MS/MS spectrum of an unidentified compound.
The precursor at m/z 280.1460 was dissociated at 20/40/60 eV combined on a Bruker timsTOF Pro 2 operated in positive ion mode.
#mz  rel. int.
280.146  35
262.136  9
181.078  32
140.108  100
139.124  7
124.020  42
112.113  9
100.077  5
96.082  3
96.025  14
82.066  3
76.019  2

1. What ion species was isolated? [M+H]+
2. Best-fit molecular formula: C14H18FN3O2
3. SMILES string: O=C(NCC(C)N1CCCCC1=O)c1ccncc1F
